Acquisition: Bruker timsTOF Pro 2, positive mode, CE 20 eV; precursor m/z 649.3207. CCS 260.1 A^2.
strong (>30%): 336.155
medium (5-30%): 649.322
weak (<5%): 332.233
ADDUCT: [2M+Na]+
FORMULA: C15H19N7O
FRAGMENTS: 336.155 C15H19N7NaO+
RDBE: 10
